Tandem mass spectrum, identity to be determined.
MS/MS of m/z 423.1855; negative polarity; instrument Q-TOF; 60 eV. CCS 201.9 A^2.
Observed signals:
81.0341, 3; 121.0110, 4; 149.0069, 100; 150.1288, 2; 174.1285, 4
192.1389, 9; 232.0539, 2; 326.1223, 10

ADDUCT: [M-H]-
FRAGMENTS: 326.1223 C19H20NO2S-, 192.1389 C12H18NO-, 174.1285 C12H16N-, 149.0069 C8H5OS-, 121.0110 C7H5S-
FORMULA: C23H28N4O2S
GROUPS: amide; thioether; benzene ring; pyrazole
SMILES: Cn1ccc(NC(=O)c2ccccc2SCC(=O)NC23CC4CC(CC(C4)C2)C3)n1
